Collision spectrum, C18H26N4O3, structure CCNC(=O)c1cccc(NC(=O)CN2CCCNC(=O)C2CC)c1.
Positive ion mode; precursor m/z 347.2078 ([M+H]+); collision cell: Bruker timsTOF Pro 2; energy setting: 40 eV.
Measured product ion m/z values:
strong (>30%): 177.1027 [C10H13N2O+] 72.0810 [C4H10N+] 203.0819 [C11H11N2O2+] 165.1029 [C9H13N2O+]
medium (5-30%): 146.0605 [C9H8NO+] 189.0665 [C10H9N2O2+] 127.1230 [C7H15N2+] 161.0715 [C9H9N2O+] 120.0445 [C7H6NO+] 276.1702 [C15H22N3O2+] 98.0964 [C6H12N+] 84.0810 [C5H10N+] 248.1400 [C13H18N3O2+] 70.0653 [C4H8N+] 191.1183 [C11H15N2O+]
weak (<5%): 132.0440 [C8H6NO+]
Collision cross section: 185.5
